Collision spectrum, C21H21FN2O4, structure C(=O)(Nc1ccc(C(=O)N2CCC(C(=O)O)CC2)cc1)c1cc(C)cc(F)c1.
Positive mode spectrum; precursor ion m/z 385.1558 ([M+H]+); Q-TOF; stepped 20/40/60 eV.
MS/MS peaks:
385.156 35%
256.077 100%
137.040 81%
121.029 28%
109.045 27%
93.034 3%
83.030 2%
CCS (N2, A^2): 204.3
